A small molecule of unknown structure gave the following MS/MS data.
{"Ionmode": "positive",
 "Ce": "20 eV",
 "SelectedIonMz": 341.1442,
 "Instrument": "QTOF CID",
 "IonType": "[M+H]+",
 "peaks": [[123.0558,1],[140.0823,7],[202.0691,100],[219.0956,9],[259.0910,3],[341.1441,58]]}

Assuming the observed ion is [M+H]+, M is 341.1442 - 1.0073 = 340.1369 Da.
Formula: C18H20N4OS, +3.4 ppm, RDBE 11 (one of 61 candidates at 10 ppm).
Main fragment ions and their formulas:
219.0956 C12H15N2S+, loss of C6H6N2O
202.0691 C12H12NS+, loss of C6H9N3O
140.0823 C6H10N3O+, loss of C12H11NS
Final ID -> Cc1ccn(CC(=O)NCCc2nc(-c3ccccc3)c(C)s2)n1 | C18H20N4OS
